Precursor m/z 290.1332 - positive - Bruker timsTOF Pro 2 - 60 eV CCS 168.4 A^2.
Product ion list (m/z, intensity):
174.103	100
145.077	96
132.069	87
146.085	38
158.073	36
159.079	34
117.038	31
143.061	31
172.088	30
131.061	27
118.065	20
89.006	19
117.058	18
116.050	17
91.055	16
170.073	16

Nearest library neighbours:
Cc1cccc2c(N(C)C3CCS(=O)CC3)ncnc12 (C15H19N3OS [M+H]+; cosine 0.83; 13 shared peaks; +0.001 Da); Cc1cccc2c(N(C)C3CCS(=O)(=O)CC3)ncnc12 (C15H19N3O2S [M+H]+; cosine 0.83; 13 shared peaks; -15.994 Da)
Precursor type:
[M+H]+
Calc. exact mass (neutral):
289.1249
Which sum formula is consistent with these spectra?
C15H19N3OS
Give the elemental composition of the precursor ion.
C15H20N3OS+
Q: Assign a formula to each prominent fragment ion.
174.103 C10H12N3+; 172.088 C10H10N3+; 158.073 C9H8N3+; 145.077 C9H9N2+; 143.061 C9H7N2+; 131.061 C8H7N2+; 117.038 C5H9OS+; 89.006 C3H5OS+
Precursor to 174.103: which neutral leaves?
C5H8OS
What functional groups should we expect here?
benzene ring, pyrimidine
Annotation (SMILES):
Cc1cccc2ncnc(N(C)C3CCS(=O)CC3)c12
